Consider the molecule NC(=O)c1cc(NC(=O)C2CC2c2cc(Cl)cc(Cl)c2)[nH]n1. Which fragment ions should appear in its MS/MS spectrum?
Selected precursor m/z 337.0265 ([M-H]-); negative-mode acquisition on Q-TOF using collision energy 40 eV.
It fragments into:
strong (>30%): 210.973 [C10H5Cl2O-] 184.994 [C9H7Cl2-] 108.021 [C4H2N3O-]
medium (5-30%): 294.021 [C13H10Cl2N3O-] 252.994 151.026 [C5H3N4O2-] 148.052 [C7H6N3O-] 125.047 [C4H5N4O-] 122.035 [C5H4N3O-] 82.041 [C3H4N3-]
weak (<5%): 337.028 [C14H11Cl2N4O2-] 227.997
